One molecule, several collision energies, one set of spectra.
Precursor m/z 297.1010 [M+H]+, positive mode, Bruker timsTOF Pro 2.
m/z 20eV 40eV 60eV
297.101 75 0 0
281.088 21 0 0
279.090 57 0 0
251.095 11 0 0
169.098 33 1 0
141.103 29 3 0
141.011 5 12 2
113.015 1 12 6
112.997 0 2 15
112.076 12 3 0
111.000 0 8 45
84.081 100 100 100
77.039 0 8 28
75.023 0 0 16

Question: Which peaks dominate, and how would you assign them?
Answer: 279.090 C14H16ClN2O2+, 251.095 C13H16ClN2O+, 169.098 C8H13N2O2+, 141.103 C7H13N2O+, 141.011 C7H6ClO+, 113.015 C6H6Cl+, 112.076 C6H10NO+, 111.000 C6H4Cl+
Question: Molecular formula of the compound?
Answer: C14H17ClN2O3
Question: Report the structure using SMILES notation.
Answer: O=C(COc1ccccc1Cl)NC1CCCCNC1=O
